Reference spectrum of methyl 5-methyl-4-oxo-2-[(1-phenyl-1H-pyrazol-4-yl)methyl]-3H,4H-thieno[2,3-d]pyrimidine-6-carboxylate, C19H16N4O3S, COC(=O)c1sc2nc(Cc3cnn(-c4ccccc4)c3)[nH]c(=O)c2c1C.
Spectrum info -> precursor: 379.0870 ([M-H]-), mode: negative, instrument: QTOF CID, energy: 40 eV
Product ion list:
155.062	22	C10H7N2-
162.997	26	C7H3N2OS-
180.013	7
216.024	38
223.018	11	C9H7N2O3S-
227.016	29
247.018	5
249.034	5
260.026	22
274.030	18	C12H8N3O3S-
275.037	28
286.029	58	C13H8N3O3S-
292.056	6	C16H10N3OS-
293.062	41
320.073	14
352.076	100
379.086	53	C19H15N4O3S-
CCS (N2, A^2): 197.0
